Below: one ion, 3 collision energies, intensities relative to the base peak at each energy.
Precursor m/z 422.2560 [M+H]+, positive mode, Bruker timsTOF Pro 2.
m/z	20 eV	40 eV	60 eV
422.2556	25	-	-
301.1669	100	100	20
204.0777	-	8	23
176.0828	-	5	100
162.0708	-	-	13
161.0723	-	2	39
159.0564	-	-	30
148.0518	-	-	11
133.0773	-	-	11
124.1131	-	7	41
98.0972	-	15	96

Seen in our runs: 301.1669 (C16H21N4O2+) tops the low-energy scan, 176.0828 (C9H10N3O+) tops the high-energy scan.
fragments	301.1669 C16H21N4O2+; 204.0777 C10H10N3O2+; 176.0828 C9H10N3O+; 148.0518 C7H6N3O+; 133.0773 C8H9N2+; 124.1131 C8H14N+; 98.0972 C6H12N+
formula	C24H31N5O2
smiles	CC(C(=O)Nc1ccc2[nH]c(=O)[nH]c2c1)N1CCC(CN(C)Cc2ccccc2)CC1
